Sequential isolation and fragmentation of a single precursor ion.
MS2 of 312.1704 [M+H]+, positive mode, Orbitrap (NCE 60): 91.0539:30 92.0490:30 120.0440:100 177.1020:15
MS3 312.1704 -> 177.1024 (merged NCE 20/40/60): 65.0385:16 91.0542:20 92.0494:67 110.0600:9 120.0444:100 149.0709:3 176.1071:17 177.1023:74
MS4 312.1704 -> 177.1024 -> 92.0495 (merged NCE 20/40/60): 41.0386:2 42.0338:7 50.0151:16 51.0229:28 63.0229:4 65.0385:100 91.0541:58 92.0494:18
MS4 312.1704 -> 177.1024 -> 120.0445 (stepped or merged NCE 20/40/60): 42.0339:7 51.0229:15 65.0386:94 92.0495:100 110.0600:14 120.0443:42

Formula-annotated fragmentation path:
C18H22N3O2+ -(C8H9NO)-> C10H13N2O+ -(C4H7NO)-> C6H6N+
C18H22N3O2+ -(C8H9NO)-> C10H13N2O+ -(C3H7N)-> C7H6NO+
{"formula": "C18H21N3O2", "smiles": "Cc1ccc(C(=O)NCCCNC(=O)Cc2ccccc2)cn1", "name": "6-Methyl-N-(3-phenylacetylamino-propyl)-nicotinamide"}
